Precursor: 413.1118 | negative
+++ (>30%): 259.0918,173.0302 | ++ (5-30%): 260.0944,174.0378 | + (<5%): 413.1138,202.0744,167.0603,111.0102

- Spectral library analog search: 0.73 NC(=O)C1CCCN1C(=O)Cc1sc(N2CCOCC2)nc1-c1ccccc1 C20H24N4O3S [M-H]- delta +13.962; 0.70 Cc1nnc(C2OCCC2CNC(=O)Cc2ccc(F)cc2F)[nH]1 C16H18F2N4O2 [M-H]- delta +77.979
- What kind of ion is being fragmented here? [M-H]-
- What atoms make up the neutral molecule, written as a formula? C20H22N4O2S2
- Contained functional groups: amide; benzene ring; morpholine; thiazole
- Output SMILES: Cc1cnc(CNC(=O)Cc2sc(N3CCOCC3)nc2-c2ccccc2)s1
- Instrument: Bruker timsTOF Pro 2
- CE: stepped 20/40/60 eV
- CCS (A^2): 207.3
